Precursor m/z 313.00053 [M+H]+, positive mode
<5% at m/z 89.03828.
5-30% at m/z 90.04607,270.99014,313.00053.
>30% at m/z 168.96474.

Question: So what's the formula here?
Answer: C12H13BrN2OS
Question: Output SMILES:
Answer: CC(=O)N1CCN=C1SCc1ccc(Br)cc1
Question: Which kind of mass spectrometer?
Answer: Orbitrap ID-X
Question: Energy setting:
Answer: stepped or merged NCE 20/30/60
